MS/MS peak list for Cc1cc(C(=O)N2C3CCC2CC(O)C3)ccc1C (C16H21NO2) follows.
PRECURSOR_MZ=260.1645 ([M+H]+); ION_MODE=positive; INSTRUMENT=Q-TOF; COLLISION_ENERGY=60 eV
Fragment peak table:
- Major: 77.0394 [C6H5+] 79.0550 [C6H7+] 91.0549 [C7H7+] 103.0549 [C8H7+] 105.0704 [C8H9+] 133.0661 [C9H9O+]
- Moderate: 107.0860 [C8H11+] 132.0816 [C9H10N+]
- Minor: 68.0506 [C4H6N+]
